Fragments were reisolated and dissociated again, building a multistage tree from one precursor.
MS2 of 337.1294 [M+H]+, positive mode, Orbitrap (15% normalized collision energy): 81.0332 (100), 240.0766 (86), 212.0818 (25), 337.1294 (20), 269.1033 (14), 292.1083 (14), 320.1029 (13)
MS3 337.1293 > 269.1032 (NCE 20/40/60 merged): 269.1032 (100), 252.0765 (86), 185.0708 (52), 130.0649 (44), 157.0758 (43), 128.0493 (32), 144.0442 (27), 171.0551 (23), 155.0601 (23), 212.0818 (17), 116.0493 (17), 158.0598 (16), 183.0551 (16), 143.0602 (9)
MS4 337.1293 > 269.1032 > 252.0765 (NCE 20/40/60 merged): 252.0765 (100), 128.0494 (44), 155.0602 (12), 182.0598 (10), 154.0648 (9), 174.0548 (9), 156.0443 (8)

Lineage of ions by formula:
C18H17N4O3+ -(C4H4O)-> C14H13N4O2+ -(H3N)-> C14H10N3O2+
Formula	C18H16N4O3
Smiles	c1coc(CNC(=O)Cn2c(-c3nnc(C)o3)cc3ccccc32)c1
